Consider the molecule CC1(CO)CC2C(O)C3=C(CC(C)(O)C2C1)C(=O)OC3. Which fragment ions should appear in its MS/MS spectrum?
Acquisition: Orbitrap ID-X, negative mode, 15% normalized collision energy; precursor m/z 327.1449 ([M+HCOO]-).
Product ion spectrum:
idx|Product m/z|int
1|44.998|100
2|237.148|2
3|281.138|68
4|327.143|45
